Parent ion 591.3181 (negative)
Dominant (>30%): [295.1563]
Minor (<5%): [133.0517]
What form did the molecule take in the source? [2M-H]-. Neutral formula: C17H20N4O. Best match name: N-{[1,2,4]triazolo[4,3-a]pyridin-6-yl}adamantane-2-carboxamide. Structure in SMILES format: O=C(Nc1ccc2nncn2c1)C1C2CC3CC(C2)CC1C3. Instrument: Bruker timsTOF Pro 2. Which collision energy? 60 eV. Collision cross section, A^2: 245.6.
